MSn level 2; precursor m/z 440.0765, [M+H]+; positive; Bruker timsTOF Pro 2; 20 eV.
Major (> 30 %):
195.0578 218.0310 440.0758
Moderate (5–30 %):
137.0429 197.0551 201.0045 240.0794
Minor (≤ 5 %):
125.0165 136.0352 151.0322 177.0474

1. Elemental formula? C20H22ClNO4S2
2. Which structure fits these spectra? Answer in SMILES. CC1CC(NC(=O)C2(c3ccccc3Cl)CCOCC2)c2ccsc2S1(=O)=O
